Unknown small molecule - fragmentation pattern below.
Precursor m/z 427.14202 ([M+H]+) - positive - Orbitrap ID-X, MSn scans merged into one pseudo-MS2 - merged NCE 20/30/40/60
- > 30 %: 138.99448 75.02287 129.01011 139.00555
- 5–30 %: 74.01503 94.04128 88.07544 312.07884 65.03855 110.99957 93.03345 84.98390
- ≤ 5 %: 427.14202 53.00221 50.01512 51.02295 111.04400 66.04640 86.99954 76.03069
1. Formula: C23H23ClN2O4
2. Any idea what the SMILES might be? COc1ccc2c(c1)c(CC(=O)N1CCOCC1)c(C)n2C(=O)c1ccc(Cl)cc1
